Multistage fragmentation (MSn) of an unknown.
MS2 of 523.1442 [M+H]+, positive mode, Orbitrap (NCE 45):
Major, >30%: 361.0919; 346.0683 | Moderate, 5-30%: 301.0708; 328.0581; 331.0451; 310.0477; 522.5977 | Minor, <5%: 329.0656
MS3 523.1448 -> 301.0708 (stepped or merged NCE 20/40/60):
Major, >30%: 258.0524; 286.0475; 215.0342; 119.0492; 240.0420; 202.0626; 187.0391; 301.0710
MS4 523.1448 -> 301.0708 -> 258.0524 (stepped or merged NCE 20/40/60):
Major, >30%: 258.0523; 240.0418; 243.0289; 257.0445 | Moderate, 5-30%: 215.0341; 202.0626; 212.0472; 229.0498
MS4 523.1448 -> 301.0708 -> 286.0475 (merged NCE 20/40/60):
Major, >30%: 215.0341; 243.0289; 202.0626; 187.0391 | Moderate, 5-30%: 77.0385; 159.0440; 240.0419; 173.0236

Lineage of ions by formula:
C24H27O13+ -(C8H14O7)-> C16H13O6+ -(C2H3O)-> C14H10O5+
C24H27O13+ -(C8H14O7)-> C16H13O6+ -(CH3)-> C15H10O6+
Candidate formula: C24H26O13
What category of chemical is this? Phenylpropanoids and polyketides > Isoflavonoids > Isoflavonoid O-glycosides
SMILES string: COc1cc(OC)c(-c2coc3cc(OC4OC(CO)C(O)C(O)C4O)c(OC)c(O)c3c2=O)cc1O
